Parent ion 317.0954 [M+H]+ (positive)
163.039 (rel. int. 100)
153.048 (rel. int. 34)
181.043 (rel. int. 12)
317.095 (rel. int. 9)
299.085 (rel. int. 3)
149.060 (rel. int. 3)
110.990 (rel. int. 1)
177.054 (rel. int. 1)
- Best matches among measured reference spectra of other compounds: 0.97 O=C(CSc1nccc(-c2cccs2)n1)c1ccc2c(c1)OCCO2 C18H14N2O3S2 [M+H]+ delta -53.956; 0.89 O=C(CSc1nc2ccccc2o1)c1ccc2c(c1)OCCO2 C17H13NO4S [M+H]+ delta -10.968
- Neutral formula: C16H16N2O3S
- Parent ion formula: C16H17N2O3S+
- Write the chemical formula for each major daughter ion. 299.085 C16H15N2O2S+; 181.043 C8H9N2OS+; 163.039 C9H7O3+; 153.048 C7H9N2S+
- Give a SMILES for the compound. Cc1cc(C)nc(SCC(=O)c2ccc3c(c2)OCCO3)n1
- Which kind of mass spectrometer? Orbitrap ID-X
- CE: NCE 30%
